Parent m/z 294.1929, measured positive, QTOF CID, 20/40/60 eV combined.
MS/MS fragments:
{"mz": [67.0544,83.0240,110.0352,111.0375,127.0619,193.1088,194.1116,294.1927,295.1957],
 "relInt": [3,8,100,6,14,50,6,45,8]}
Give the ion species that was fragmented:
[M+H]+
Molecular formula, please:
C14H23N5O2
What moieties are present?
amide; methoxy; tertiary amine; pyrrolidine
Enter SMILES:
C1CCC(N2CCC(OC)C2)C1NC(=O)c1cnn(C)n1
